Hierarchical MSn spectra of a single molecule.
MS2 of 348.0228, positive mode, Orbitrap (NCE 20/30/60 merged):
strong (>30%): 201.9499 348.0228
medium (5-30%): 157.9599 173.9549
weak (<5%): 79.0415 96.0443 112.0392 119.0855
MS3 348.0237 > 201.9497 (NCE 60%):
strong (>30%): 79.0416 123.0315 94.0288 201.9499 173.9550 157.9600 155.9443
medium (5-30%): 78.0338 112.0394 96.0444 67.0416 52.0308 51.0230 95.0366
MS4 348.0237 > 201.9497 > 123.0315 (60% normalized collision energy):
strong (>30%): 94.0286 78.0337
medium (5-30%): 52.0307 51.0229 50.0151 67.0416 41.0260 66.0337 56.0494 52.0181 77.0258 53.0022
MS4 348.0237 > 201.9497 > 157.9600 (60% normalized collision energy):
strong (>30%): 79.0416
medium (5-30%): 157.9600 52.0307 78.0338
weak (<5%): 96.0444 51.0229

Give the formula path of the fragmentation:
C16H15BrNO3+ -(C10H10O)-> C6H5BrNO2+ -(Br)-> C6H5NO2+
C16H15BrNO3+ -(C10H10O)-> C6H5BrNO2+ -(CO2)-> C5H5BrN+
- Determine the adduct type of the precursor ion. [M+H]+
- Which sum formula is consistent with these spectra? C16H14BrNO3
- Deduced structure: Cc1ccc(C(=O)C(C)OC(=O)c2ccc(Br)cn2)cc1
- Best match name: 1-(4-methylphenyl)-1-oxopropan-2-yl 5-bromopyridine-2-carboxylate
